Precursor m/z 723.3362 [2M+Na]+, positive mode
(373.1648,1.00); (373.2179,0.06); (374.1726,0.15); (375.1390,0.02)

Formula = C20H22N4O2
Instrument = Bruker timsTOF Pro 2
Collision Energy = stepped 20/40/60 eV
Ccs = 270.3
